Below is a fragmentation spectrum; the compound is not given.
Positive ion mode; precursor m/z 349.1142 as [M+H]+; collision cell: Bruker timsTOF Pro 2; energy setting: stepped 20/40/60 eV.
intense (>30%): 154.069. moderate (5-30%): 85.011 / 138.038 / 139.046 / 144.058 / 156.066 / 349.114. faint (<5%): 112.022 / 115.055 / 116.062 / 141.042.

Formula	C18H21ClN2OS
Smiles	CC(C)c1nc(C(C)NC(=O)C2CC2c2cccc(Cl)c2)cs1
